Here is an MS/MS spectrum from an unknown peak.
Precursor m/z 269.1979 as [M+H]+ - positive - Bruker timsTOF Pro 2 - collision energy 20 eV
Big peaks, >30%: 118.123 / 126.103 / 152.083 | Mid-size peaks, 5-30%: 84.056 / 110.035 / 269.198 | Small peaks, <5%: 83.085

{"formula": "C13H24N4O2", "groups": "alcohol; urea; pyrazole", "smiles": "CCCn1nccc1NC(=O)NC(CO)C(C)(C)C"}
